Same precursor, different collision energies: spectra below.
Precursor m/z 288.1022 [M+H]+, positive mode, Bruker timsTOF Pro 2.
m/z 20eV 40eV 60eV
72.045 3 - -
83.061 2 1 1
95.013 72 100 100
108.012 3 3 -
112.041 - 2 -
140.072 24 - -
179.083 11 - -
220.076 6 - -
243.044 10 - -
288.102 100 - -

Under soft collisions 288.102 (C11H18N3O4S+) leads; under hard collisions 95.013 (C5H3O2+) leads.
Product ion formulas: 243.044 C9H11N2O4S+; 179.083 C9H11N2O2+; 140.072 C7H10NO2+; 95.013 C5H3O2+. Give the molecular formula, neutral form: C11H17N3O4S. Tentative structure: CN(C)S(=O)(=O)N1CCN(C(=O)c2ccco2)CC1.
